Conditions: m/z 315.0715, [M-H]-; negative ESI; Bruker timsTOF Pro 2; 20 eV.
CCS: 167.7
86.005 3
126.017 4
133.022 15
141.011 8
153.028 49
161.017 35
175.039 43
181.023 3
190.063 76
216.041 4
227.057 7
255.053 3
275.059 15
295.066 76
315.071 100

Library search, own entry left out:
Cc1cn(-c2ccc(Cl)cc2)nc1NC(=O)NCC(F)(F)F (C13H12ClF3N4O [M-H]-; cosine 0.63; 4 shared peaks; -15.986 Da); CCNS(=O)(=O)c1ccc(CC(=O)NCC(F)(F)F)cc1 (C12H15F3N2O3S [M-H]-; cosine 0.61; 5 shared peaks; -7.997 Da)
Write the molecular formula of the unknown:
C12H11F3N4O3
What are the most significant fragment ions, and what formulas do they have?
295.066 C12H9F2N4O3-, 275.059 C12H8FN4O3-, 227.057 C11H7N4O2-, 216.041 C10H6N3O3-, 126.017 C3H3F3NO-
SMILES:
COc1ccc(-c2noc(CC(=O)NCC(F)(F)F)n2)cn1
